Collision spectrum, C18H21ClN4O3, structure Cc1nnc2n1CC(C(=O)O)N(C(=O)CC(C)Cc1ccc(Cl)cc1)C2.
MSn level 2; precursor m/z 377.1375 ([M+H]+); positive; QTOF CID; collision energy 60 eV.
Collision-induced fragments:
mzs = np.array([142.0782, 141.0708, 125.0160, 115.0548, 96.0562, 89.0387, 84.0560])
intensities = np.array([0.29, 0.14, 1.00, 0.04, 0.26, 0.04, 0.03])
assignment = ["C11H10+", "C11H9+", "C7H6Cl+", "C9H7+", "C4H6N3+", "C7H5+", "C3H6N3+"]
